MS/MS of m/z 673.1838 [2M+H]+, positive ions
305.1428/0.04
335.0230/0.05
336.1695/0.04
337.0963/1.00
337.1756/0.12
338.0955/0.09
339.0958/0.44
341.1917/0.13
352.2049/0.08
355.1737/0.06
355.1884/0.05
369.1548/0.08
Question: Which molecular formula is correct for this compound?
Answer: C16H17ClN2O4
Question: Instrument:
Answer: Bruker timsTOF Pro 2
Question: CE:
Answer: 20 eV
Question: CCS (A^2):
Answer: 263.5
